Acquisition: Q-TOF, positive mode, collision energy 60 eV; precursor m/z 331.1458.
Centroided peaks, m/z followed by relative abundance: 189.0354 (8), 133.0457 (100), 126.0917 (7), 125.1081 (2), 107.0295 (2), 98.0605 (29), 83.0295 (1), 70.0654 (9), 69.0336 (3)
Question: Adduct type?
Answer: [M+H]+
Question: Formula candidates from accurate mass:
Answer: C18H19FN2O3 (+1.7 ppm), C18H22N2O2S (-5.1 ppm), C13H19F5N2O2 (+5.6 ppm), C13H25F2O5P (-6.8 ppm), C13H17F3N6O (-9.3 ppm); 57 CHNOPSFCl formulas within 10 ppm
Question: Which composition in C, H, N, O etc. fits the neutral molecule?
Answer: C18H19FN2O3
Question: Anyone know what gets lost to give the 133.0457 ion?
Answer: C9H14N2O3
Question: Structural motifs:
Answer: amide; lactam; benzene ring; furan; aryl fluoride
Question: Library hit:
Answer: 5-(4-fluorophenyl)-N-[3-(2-oxopyrrolidin-1-yl)propyl]furan-2-carboxamide
Question: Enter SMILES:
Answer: O=C(NCCCN1CCCC1=O)c1ccc(-c2ccc(F)cc2)o1
